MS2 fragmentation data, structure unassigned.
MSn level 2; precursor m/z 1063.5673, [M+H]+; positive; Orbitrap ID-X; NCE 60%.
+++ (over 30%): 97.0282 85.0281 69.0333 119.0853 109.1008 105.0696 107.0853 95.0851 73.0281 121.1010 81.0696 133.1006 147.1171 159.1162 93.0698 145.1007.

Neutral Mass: 1062.5611
Precursor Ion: C52H87O22+
Fragments: 97.0282 C5H5O2+, 85.0281 C4H5O2+, 81.0696 C6H9+, 73.0281 C3H5O2+, 69.0333 C4H5O+
Formula: C52H86O22
Rdbe: 10
Class: Triterpenoids
Groups: alcohol; glycoside
Smiles: CC1(C)CCC23COC4(CCC5C6(C)CCC(OC7OCC(OC8OC(CO)C(O)C(O)C8OC8OCC(O)C(O)C8O)C(O)C7OC7OC(CO)C(O)C(O)C7O)C(C)(CO)C6CCC5(C)C4(C)CC2O)C3C1
Name: desglucoanagalloside B
